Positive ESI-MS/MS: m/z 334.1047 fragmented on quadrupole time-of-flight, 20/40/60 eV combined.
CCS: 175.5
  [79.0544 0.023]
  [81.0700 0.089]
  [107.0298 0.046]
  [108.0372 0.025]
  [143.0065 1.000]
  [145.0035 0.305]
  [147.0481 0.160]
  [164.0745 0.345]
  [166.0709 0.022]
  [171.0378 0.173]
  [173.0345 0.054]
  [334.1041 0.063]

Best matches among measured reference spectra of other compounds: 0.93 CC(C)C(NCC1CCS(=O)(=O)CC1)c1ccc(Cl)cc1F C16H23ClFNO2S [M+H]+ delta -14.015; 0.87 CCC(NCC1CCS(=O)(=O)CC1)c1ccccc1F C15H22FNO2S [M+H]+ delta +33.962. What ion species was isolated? [M+H]+. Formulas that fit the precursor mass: C14H20ClNO6 (-1.5 ppm), C15H21ClFNO2S (+2.6 ppm), C15H15F4NO3 (-4.2 ppm), C12H19ClF3NO4 (+5.9 ppm), C9H24N3O4PS2 (+8.5 ppm); 70 CHNOPSFCl formulas within 10 ppm. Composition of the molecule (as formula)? C15H21ClFNO2S. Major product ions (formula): 171.0378 C9H9ClF+, 164.0745 C6H14NO2S+, 147.0481 C6H11O2S+, 143.0065 C7H5ClF+, 81.0700 C6H9+. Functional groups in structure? sulfone, secondary amine, benzene ring, aryl fluoride, aryl chloride. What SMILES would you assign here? C(NC(CC)c1cccc(Cl)c1F)C1CCS(=O)(=O)CC1. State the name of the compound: 4-({[1-(3-chloro-2-fluorophenyl)propyl]amino}methyl)-1lambda6-thiane-1,1-dione.
